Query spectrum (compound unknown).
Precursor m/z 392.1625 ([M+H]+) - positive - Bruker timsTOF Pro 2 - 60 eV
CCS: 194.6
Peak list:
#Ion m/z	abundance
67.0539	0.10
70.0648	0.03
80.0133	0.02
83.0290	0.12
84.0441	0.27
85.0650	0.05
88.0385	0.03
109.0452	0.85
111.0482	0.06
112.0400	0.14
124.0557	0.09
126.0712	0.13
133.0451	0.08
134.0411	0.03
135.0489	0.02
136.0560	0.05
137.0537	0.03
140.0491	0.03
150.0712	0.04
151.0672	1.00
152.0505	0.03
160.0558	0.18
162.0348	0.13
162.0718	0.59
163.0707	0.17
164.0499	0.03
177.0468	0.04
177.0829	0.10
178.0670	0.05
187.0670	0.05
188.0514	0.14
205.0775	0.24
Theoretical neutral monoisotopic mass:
391.1543
Report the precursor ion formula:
C19H23FN3O5+
Formula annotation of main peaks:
205.0775 C11H10FN2O+; 188.0514 C11H7FNO+; 177.0829 C10H10FN2+; 162.0348 C9H5FNO+; 151.0672 C8H8FN2+; 109.0452 C7H6F+; 84.0441 C4H6NO+; 67.0539 C5H7+
State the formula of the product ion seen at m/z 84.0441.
C4H6NO+
Q: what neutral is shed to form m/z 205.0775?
C8H13NO4
Characteristic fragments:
109.0452 = fluorobenzyl
What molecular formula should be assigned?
C19H22FN3O5
Compute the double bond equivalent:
10
Which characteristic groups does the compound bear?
carboxylic acid; amide; benzene ring; aryl fluoride
In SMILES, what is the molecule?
Cc1ccc(-c2noc(CCC(=O)N(CC(=O)O)C3CCOCC3)n2)cc1F
